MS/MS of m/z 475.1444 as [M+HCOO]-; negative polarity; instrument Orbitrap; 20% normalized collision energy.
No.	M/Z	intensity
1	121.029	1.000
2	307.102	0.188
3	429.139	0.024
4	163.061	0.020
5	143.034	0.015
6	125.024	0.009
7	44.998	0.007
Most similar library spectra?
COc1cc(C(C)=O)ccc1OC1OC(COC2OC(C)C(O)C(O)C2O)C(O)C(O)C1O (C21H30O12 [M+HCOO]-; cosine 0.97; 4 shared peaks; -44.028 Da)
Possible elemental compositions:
C23H26O6S (+2.8 ppm), C19H26O11 (-3.1 ppm), C19H17F3N8O (-3.6 ppm), C18H33Cl2FN2S2 (+3.7 ppm); 108 CHNOPSFCl formulas within 5 ppm
Molecular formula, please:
C19H26O11
Identify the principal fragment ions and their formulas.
307.102 C12H19O9-; 121.029 C7H5O2-
Structural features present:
ester, alcohol, glycoside, benzene ring
What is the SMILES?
O=C(OCC1OC(OC2COC(CO)C(O)C2O)C(O)C(O)C1O)c1ccccc1
